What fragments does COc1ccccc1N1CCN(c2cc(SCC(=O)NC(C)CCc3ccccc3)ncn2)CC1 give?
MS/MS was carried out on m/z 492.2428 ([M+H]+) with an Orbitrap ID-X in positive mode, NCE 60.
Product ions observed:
x=140.0275 y=16 | x=146.0597 y=16 | x=148.0752 y=34 | x=150.0911 y=16 | x=153.0113 y=34 | x=166.0430 y=93 | x=168.0223 y=61 | x=168.0587 y=14 | x=180.0589 y=15 | x=194.0379 y=64 | x=315.1275 y=54 | x=343.1222 y=100.
